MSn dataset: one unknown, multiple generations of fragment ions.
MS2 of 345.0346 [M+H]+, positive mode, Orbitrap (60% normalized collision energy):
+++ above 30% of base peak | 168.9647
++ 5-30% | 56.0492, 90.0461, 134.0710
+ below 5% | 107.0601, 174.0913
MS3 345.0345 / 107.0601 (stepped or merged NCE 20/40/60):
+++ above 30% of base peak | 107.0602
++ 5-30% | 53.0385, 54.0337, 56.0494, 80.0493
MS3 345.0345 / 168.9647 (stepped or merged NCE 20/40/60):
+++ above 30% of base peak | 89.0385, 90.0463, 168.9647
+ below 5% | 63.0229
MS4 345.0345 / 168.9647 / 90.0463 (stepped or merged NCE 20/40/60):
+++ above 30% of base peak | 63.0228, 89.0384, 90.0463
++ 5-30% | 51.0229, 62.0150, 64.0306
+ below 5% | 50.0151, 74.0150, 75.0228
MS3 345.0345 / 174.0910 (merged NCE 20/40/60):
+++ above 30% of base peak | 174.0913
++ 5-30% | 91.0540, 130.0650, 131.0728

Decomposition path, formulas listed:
C15H14BrN4O+, minus C8H8N4O gives C7H6Br+, minus Br gives C7H6+
Which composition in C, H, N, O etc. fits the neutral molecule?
C15H13BrN4O
Q: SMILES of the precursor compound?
Cc1cn2nc(C(=O)NCc3ccc(Br)cc3)ccc2n1
